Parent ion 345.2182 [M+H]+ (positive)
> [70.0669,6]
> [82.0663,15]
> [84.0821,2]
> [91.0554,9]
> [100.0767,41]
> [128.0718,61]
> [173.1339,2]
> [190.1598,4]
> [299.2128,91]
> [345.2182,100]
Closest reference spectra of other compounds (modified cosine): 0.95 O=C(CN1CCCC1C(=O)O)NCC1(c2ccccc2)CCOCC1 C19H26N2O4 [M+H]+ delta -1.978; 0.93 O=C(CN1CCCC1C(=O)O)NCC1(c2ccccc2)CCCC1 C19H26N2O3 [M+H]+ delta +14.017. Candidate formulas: C20H28N2O3 (+2.7 ppm), C18H25FN6 (-4.5 ppm), C14H29N6O2P (+5.7 ppm), C20H31ClF2 (+7.8 ppm); 27 CHNOPSFCl formulas within 10 ppm. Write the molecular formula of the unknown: C20H28N2O3. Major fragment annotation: 299.2128 C19H27N2O+; 128.0718 C6H10NO2+; 100.0767 C5H10NO+. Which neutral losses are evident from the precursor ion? CH2O2 (formic acid (or H2O + CO)) to 299.2128. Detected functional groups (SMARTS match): carboxylic acid; amide; tertiary amine; benzene ring; pyrrolidine. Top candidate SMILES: c1ccc(C2(CNC(=O)CN3CCCC3C(=O)O)CCCCC2)cc1. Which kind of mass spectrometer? Bruker timsTOF Pro 2. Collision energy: stepped 20/40/60 eV. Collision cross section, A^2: 185.6.
